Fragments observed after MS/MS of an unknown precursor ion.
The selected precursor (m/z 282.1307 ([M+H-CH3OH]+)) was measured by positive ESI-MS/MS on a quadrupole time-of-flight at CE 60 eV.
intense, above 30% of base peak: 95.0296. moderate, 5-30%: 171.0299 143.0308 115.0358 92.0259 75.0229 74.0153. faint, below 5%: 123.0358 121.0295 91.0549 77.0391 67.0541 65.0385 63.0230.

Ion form [M+H-CH3OH]+; neutral M computed as 282.1307 + 31.0189 = 313.1496.
How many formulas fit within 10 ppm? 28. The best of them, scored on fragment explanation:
C16H21F2NO3 +2.2 ppm, 92%
C16H24FNO2S -4.9 ppm, 78%
C10H22F2N5O2P +5.5 ppm, 81%
C19H20FNO2 +5.8 ppm, 88%
C9H18F3N7O2 +7.1 ppm, 79%
The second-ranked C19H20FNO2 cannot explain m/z 115.0358, whereas C16H21F2NO3 assigns it as C6H5F2+.
Top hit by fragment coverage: C16H21F2NO3 [+2.2 ppm, RDBE 6]
Fragment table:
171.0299 C10H5NO2+, loss of C5H13F2
143.0308 C7H5F2O+, loss of C8H13NO
115.0358 C6H5F2+, loss of C9H13NO2
95.0296 C6H4F+, loss of C9H14FNO2
92.0259 C6H4O+, loss of C9H14F2NO
75.0229 C6H3+, loss of C9H15F2NO2
74.0153 C6H2+, loss of C9H16F2NO2
Interpreted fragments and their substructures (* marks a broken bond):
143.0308 *c1cccc(OC(F)F)c1
92.0259 *Oc1cccc(*)c1
75.0229 *c1cccc(*)c1
74.0153 *c1cccc(*)c1
Top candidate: 1-[3-(difluoromethoxy)benzoyl]-4-methoxy-4-methylazepane, C16H21F2NO3, SMILES COC1(C)CCCN(C(=O)c2cccc(OC(F)F)c2)CC1
